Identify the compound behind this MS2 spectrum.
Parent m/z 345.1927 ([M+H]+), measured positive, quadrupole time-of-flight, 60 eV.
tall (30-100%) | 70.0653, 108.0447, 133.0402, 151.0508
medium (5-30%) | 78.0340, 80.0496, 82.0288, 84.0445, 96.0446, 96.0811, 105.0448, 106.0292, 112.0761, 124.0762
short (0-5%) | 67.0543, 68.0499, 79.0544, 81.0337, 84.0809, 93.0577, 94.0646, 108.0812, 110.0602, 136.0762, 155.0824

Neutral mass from [M+H]+: 345.1927 - 1.0073 = 344.1854 Da.
At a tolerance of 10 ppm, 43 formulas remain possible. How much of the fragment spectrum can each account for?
C18H24N4O3 +1.7 ppm, 99%
C12H25N8O2P +4.7 ppm, 99%
C11H21FN10O2 +6.2 ppm, 99%
Equal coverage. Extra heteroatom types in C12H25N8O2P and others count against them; C18H24N4O3 stands (+1.7 ppm, RDBE 9).
Identify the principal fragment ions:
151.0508 C7H7N2O2+, loss of C11H18N2O
133.0402 C7H5N2O+, loss of C11H20N2O2
108.0447 C6H6NO+, loss of C12H19N3O2
96.0811 C6H10N+, loss of C12H15N3O3
82.0288 C4H4NO+, loss of C14H21N3O2
80.0496 C5H6N+, loss of C13H19N3O3
70.0653 C4H8N+, loss of C14H17N3O3; pyrrolinium (proline/pyrrolidine immonium)
All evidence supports C18H24N4O3 with the connectivity Cc1cc(C2CCCN2C(=O)NCc2ccc(OC(C)C)nc2)on1.
